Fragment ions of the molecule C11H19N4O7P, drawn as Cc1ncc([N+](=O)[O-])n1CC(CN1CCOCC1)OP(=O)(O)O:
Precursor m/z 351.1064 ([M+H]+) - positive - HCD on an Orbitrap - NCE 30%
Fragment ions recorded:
[
[98.0598,34] "C5H8NO+"
[100.0754,569] "C5H10NO+"
[126.0911,504] "C7H12NO+"
[140.0704,24] "C7H10NO2+"
[144.1018,39] "C7H14NO2+"
[224.0685,1000] "C7H15NO5P+"
[271.1407,24] "C11H19N4O4+"
]
